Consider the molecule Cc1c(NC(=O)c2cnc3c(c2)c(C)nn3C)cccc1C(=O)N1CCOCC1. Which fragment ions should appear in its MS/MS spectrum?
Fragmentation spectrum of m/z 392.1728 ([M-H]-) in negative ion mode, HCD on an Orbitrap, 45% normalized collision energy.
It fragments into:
mz	41.998	132.045	146.072	176.035	190.062	245.092	374.162	392.172
INTENSITY	110	93	1000	167	37	174	145	176
label	CNO-	C8H6NO-	C8H8N3-	-	-	C13H13N2O3-	C21H20N5O2-	C21H22N5O3-
